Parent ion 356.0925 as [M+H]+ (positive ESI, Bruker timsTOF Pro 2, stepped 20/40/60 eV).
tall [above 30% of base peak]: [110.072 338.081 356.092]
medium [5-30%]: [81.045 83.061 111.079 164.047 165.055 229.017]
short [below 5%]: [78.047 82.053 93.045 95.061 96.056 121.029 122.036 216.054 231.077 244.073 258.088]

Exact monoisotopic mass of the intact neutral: 355.0838. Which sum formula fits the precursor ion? C14H18N3O6S+. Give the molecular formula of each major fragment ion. 338.081 C14H16N3O5S+; 111.079 C7H11O+; 110.072 C5H8N3+. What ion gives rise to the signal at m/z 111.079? C7H11O+. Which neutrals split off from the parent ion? H2O (water) to 338.081. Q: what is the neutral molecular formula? C14H17N3O6S. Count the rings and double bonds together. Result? 8. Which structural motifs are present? carboxylic acid; methoxy; aniline nitrogen; sulfonamide; benzene ring; pyrazole. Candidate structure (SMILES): COc1cc(S(=O)(=O)N(C)c2ccn(C)n2)cc(C(=O)O)c1OC.
